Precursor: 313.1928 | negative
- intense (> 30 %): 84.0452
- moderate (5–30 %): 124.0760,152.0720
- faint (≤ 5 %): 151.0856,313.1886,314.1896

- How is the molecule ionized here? [M-H]-
- Candidate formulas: C12H26N8S (-0.1 ppm), C19H26N2O2 (+2.1 ppm), C18H31ClO2 (-3.8 ppm), C16H30N2O2S (-8.7 ppm), C14H24F2N6 (-9.5 ppm); 18 CHNOPSFCl formulas within 10 ppm
- Molecular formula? C19H26N2O2
- Fragment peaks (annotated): 152.0720 C8H10NO2-; 124.0760 C7H10NO-; 84.0452 C4H6NO-
- Enter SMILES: O=C(CCCNC(=O)C1CC1)NC(c1ccccc1)C1CCC1
- Instrument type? Bruker timsTOF Pro 2
- Energy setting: 40 eV
- CCS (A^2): 182.2
